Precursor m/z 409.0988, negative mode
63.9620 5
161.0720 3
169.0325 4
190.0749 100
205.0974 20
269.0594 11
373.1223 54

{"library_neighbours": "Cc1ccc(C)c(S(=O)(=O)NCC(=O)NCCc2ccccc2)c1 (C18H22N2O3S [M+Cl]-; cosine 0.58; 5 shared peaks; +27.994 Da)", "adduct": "[M+Cl]-", "candidate_formulas": "C19H22N2O4S (-1.7 ppm), C9H18ClF3N10O (-3.1 ppm), C18H25F2O2PS (+3.5 ppm), C12H22N8O2S2 (-3.5 ppm), C17H21F3N2O2S (+4.9 ppm); 61 CHNOPSFCl formulas within 5 ppm", "formula": "C19H22N2O4S", "neutral_losses": "ClH (hydrogen chloride) to 373.1223", "groups": "lactam, methoxy, aniline nitrogen, sulfonamide, benzene ring", "smiles": "COc1ccc(NS(=O)(=O)CCc2ccccc2)cc1N1CCCC1=O", "instrument": "Orbitrap ID-X", "collision_energy": "merged NCE 15/20/60"}
